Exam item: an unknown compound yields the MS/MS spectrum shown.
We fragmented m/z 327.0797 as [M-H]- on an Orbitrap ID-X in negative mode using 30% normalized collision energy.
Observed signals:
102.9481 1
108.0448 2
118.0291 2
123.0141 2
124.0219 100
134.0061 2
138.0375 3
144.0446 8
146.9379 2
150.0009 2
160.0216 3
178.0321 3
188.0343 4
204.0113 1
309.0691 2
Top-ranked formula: C17H16N2O3S. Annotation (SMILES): COc1ccccc1NC(=O)CC1Sc2ccccc2NC1=O.
